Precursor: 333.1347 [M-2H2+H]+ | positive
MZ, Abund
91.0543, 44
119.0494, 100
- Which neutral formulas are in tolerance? C19H20N4O2 (+0.3 ppm), C15H25FO7 (+0.9 ppm), C12H17FN10O (+4.9 ppm), C13H24F4O5 (+8.1 ppm), C15H26ClFN2O3 (-8.6 ppm); 43 CHNOPSFCl formulas within 10 ppm
- Molecular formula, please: C19H20N4O2
- Fragment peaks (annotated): 119.0494 C8H7O+; 91.0543 C7H7+
- m/z 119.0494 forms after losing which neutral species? C11H10N4O
- What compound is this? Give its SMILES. CC(Cn1ncc2ccccc2c1=O)NC(=O)c1cccc(CN)c1
- Annotated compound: 3-(aminomethyl)-N-[1-(1-oxo-1,2-dihydrophthalazin-2-yl)propan-2-yl]benzamide
- MS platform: Bruker timsTOF Pro 2
- Collision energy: 40 eV
- CCS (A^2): 186.3
